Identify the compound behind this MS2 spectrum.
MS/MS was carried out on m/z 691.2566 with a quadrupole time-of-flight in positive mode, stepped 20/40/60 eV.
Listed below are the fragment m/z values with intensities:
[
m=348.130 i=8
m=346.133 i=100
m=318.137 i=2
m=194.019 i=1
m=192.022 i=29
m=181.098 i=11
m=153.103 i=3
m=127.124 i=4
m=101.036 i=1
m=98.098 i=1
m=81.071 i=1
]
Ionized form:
[2M+H]+
Empirical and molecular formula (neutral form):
C18H20ClN3O2
Candidate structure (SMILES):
Cc1[nH]c2ccc(Cl)cc2c1C(=O)N1CC(=O)NC2CCCCC21
